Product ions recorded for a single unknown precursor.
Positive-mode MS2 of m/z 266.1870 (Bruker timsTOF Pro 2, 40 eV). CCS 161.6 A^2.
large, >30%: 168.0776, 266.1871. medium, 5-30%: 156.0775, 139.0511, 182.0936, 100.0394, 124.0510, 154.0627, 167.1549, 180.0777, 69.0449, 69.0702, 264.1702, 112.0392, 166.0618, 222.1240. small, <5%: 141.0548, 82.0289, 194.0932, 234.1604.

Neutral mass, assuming [M+H]+: 266.1870 - 1.0073 = 265.1797 Da.
Tolerance 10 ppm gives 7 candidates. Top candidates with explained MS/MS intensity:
C14H23N3O2 +2.6 ppm, 100%
C12H28NO3P -3.6 ppm, 72%
C9H24ClN7 +5.9 ppm, 72%
C14H23N3O2 accounts for m/z 154.0627 as C6H8N3O2+, something the runner-up C9H24ClN7 cannot do.
Formula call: C14H23N3O2 | +2.6 ppm | RDBE 5
Taking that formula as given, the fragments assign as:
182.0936 C8H12N3O2+, loss of C6H12
180.0777 C8H10N3O2+, loss of C6H14
168.0776 C7H10N3O2+, loss of C7H14
166.0618 C7H8N3O2+, loss of C7H16
156.0775 C6H10N3O2+, loss of C8H14
154.0627 C6H8N3O2+, loss of C8H16
139.0511 C6H7N2O2+, loss of C8H17N
124.0510 C5H6N3O+, loss of C9H18O
69.0702 C5H9+, loss of C9H15N3O2
Fragment-to-structure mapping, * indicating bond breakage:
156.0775 *N(*)c1nc(OC)cc(OC)n1
154.0627 *N(*)c1nc(OC)cc(OC)n1
139.0511 *c1nc(OC)cc(OC)n1
Output: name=1-(4,6-dimethoxypyrimidin-2-yl)-4-ethylazepane; formula=C14H23N3O2; smiles=CCC1CCCN(c2nc(OC)cc(OC)n2)CC1
